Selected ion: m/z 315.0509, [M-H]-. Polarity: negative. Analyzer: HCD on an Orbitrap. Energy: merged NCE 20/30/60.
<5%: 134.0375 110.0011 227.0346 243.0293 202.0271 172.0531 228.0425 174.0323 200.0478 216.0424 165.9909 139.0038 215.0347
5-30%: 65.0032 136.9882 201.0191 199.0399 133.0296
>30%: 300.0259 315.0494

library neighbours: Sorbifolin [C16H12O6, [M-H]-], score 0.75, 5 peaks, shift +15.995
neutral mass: 316.0583
formula: C16H12O7
fragments: 300.0259 C15H8O7-; 134.0375 C8H6O2-; 133.0296 C8H5O2-
class: Flavonoids / O-methylated flavonoids
np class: Shikimates and Phenylpropanoids / Flavonoids
groups: phenol; methoxy; benzene ring
name: 6-Methoxyluteolin
smiles: COc1c(O)cc2oc(-c3ccc(O)c(O)c3)cc(=O)c2c1O
main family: Asteraceae
